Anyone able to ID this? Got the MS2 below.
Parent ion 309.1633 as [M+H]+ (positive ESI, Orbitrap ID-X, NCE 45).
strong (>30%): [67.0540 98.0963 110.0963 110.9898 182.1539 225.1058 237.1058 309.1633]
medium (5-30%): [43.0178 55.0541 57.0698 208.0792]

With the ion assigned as [M+H]+, the free molecule has mass 309.1633 - 1.0073 = 308.1560.
Filtering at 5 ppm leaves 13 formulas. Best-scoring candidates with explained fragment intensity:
C16H24N2O2S +0.6 ppm, 100%
C13H25FN2O3S -3.1 ppm, 61%
C11H25ClN6S +3.3 ppm, 62%
C11H19F3N6O -4.0 ppm, 61%
C13H22F2N2O4 +4.1 ppm, 61%
C16H24N2O2S accounts for m/z 182.1539 as C11H20NO+, something the runner-up C11H25ClN6S cannot do.
Preferred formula C16H24N2O2S -- +0.6 ppm, RDBE 6, strongest fragment support.
Working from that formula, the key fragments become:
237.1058 C12H17N2OS+, loss of C4H8O
225.1058 C11H17N2OS+, loss of C5H8O
182.1539 C11H20NO+, loss of C5H5NOS
110.9898 C5H3OS+, loss of C11H22N2O
110.0963 C7H12N+, loss of C9H13NO2S
98.0963 C6H12N+, loss of C10H13NO2S
67.0540 C5H7+, loss of C11H18N2O2S
The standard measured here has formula C16H24N2O2S and structure O=C(NCC1CCN(C2CCOCC2)CC1)c1cccs1.
